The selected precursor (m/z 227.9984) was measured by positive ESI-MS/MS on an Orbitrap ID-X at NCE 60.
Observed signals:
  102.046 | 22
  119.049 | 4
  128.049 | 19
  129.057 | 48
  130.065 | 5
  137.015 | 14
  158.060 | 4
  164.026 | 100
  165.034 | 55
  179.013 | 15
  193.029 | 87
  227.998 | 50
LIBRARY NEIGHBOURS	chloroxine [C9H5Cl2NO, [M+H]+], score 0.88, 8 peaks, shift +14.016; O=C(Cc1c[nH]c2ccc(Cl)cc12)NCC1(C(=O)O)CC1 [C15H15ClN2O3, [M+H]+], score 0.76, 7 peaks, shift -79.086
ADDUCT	[M+H]+
NEUTRAL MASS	226.9905
CANDIDATE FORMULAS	C6H8ClFNO3P (-1.4 ppm), C7H8Cl2FNO2 (-2.2 ppm), C10H7Cl2NO (+2.9 ppm); 9 CHNOPSFCl formulas within 5 ppm
FORMULA	C10H7Cl2NO
PRECURSOR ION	C10H8Cl2NO+
FRAGMENTS	193.029 C10H8ClNO+; 165.034 C9H8ClN+; 164.026 C9H7ClN+; 129.057 C9H7N+; 128.049 C9H6N+
NEUTRAL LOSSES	Cl (a chlorine radical) to 193.029
SMILES	Cc1ccc2c(Cl)cc(Cl)c(O)c2n1
NAME	Chlorquinaldol
